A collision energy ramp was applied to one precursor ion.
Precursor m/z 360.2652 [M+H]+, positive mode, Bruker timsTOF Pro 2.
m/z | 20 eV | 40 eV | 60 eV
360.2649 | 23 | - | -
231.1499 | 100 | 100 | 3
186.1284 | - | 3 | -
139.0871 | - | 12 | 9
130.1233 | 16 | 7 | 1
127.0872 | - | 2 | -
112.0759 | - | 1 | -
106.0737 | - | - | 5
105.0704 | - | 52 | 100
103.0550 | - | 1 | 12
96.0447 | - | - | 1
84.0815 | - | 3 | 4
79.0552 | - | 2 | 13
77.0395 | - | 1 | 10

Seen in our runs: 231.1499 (C14H19N2O+) tops the low-energy scan, 105.0704 (C8H9+) tops the high-energy scan.
Which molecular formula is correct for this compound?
C21H33N3O2
Proposed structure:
CCOCC1CCN(C(=O)NCC2CCN(CCc3ccccc3)C2)C1
